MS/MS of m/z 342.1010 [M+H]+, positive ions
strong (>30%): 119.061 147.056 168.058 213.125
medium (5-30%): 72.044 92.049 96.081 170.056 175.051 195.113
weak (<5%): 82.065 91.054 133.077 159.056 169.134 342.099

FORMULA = C18H16ClN3O2
FRAGMENTS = 175.051 C9H7N2O2+, 168.058 C9H11ClN+, 147.056 C8H7N2O+, 119.061 C7H7N2+, 91.054 C7H7+, 72.044 C3H6NO+
DIAGNOSTIC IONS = 91.054 = benzyl/tropylium
NAME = 1-[2-(7-chloro-1,2,3,4-tetrahydroisoquinolin-2-yl)-2-oxoethyl]-2,3-dihydro-1H-1,3-benzodiazol-2-one
SMILES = O=C(Cn1c(=O)[nH]c2ccccc21)N1CCc2ccc(Cl)cc2C1
INSTRUMENT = Bruker timsTOF Pro 2
COLLISION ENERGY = stepped 20/40/60 eV
CCS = 181.6
